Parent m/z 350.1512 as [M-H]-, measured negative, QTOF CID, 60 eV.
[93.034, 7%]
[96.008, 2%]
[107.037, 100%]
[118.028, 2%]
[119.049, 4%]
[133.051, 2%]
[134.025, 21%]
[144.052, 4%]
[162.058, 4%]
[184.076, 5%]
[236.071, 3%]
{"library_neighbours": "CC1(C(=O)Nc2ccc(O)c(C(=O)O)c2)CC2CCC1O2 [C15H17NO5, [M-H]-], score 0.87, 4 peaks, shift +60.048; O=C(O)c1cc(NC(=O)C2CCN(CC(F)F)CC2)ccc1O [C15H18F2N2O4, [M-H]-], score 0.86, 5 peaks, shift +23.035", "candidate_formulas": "C20H21N3O3 (+0.5 ppm), C15H22ClN7O (+3.0 ppm), C15H27FNO5P (-7.4 ppm), C11H24F3N3O6 (-9.2 ppm); 53 CHNOPSFCl formulas within 10 ppm", "formula": "C20H21N3O3", "fragments": "134.025 C7H4NO2-; 107.037 C6H5NO-; 93.034 C6H5O-", "rdbe": "12", "smiles": "CCCc1noc(CCC(=O)Nc2ccc(Oc3ccccc3)cc2)n1"}
